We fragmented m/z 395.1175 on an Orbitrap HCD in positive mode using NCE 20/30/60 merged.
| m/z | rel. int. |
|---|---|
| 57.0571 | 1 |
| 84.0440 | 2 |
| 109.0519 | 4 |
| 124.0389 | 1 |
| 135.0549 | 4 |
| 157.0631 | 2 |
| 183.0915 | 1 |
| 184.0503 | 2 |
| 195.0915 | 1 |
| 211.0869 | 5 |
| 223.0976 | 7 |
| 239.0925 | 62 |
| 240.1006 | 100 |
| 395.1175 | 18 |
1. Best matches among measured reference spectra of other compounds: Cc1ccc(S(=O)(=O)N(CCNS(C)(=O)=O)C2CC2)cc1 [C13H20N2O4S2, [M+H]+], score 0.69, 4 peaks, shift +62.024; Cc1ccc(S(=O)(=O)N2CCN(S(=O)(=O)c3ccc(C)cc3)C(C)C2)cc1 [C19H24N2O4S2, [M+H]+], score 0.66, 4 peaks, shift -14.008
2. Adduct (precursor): [M+H]+
3. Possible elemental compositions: C20H18N4O3S (+0.7 ppm), C12H14N10O6 (+1.1 ppm), C11H18F4N4O7 (-2.4 ppm), C17H16F6N2O2 (-3.5 ppm); 87 CHNOPSFCl formulas within 5 ppm
4. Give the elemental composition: C20H18N4O3S
5. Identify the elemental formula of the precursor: C20H19N4O3S+
6. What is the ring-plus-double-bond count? 14
7. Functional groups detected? sulfone; aniline nitrogen; benzene ring; pyrazole; pyrimidine
8. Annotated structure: Cc1ccc(S(=O)(=O)c2c(Nc3ccccc3)[nH]n3c(=O)cc(C)nc23)cc1
